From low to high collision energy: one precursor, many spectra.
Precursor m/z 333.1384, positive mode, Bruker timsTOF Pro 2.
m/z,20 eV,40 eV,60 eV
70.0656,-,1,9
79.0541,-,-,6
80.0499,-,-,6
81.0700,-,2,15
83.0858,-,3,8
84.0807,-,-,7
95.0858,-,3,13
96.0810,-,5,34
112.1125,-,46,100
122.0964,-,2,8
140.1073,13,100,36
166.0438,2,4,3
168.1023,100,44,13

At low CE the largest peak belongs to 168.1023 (C9H14NO2+); by high CE, 112.1125 (C7H14N+) is largest.
Determine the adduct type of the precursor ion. [M+H]+
What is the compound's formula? C16H20N4O2S
Exam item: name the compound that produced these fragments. 2-(2-oxoazocan-1-yl)-N-[4-(1H-pyrrol-2-yl)-1,3-thiazol-2-yl]acetamide
SMILES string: O=C(CN1CCCCCCC1=O)Nc1nc(-c2ccc[nH]2)cs1
